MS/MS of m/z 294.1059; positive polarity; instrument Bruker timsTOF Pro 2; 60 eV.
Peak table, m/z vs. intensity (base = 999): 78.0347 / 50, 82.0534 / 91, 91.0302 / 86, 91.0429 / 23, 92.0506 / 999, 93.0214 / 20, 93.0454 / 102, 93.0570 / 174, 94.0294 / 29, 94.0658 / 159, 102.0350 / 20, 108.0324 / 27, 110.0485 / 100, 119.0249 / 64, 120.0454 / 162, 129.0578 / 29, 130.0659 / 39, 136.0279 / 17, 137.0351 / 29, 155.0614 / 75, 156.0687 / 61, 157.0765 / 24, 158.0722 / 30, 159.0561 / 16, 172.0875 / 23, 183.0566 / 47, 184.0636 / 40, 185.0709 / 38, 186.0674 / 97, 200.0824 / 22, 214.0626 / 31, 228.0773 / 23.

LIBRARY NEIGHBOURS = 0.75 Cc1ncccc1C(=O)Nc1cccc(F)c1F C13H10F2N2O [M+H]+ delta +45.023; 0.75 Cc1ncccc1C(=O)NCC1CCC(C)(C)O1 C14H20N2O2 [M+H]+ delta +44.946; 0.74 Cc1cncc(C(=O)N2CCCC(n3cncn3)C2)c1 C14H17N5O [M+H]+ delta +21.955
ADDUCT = [M+H]+
NEUTRAL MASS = 293.0976
CANDIDATE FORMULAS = C15H17FNO2P (+1.8 ppm), C12H18F2NO3P (-2.1 ppm), C14H13F2N3O2 (+3.5 ppm), C9H13F6N3O (+8.0 ppm), C12H21FNO2PS (-9.7 ppm); 33 CHNOPSFCl formulas within 10 ppm
FORMULA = C14H13F2N3O2
FRAGMENTS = 214.0626 C11H8N3O2+, 183.0566 C8H8FN2O2+, 155.0614 C7H8FN2O+, 82.0534 C4H6N2+
SMILES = n1cccc(C(=O)Nc2cccc(OCC(F)F)n2)c1C
